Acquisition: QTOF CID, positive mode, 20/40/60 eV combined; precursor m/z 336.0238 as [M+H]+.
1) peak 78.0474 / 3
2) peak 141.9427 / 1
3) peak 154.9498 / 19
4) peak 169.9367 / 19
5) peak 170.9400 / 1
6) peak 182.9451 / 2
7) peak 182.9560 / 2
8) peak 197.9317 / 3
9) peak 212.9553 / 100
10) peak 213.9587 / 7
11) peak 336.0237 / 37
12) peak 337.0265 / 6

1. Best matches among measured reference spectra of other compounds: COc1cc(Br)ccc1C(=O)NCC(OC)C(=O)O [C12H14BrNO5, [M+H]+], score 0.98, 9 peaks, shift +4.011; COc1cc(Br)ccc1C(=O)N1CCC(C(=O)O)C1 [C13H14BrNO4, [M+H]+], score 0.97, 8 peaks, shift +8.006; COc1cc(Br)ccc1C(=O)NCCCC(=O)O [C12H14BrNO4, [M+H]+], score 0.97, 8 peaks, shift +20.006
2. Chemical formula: C15H14BrNO3
3. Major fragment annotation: 212.9553 C8H6BrO2+, 169.9367 C6H3BrO+, 154.9498 C6H4Br+, 78.0474 C6H6+
4. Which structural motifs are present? amide; phenol; methoxy; benzene ring; aryl bromide
5. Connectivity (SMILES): COc1cc(Br)ccc1C(=O)Nc1ccc(O)cc1C
6. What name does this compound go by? 4-bromo-N-(4-hydroxy-2-methylphenyl)-2-methoxybenzamide
